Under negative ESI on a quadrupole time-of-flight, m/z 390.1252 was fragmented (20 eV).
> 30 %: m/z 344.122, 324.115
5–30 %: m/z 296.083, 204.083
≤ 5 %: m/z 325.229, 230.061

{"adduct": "[M+HCOO]-", "neutral_mass": "345.1289", "formula": "C18H17F2N3O2", "fragments": "344.122 C18H16F2N3O2-; 324.115 C18H15FN3O2-; 204.083 C12H11FNO-", "smiles": "O=C(CNC(=O)C1(c2ccc(F)cc2F)CCC1)Nc1cccnc1"}
